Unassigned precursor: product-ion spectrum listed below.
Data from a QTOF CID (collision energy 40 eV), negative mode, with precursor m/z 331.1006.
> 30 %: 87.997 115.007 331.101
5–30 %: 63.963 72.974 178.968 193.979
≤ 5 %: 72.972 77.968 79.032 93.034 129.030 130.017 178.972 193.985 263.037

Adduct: [M-H]-
Formula: C13H21ClN4O2S
Smiles: Cn1ncc(Cl)c1S(=O)(=O)NC1CCN(C2CCCC2)C1
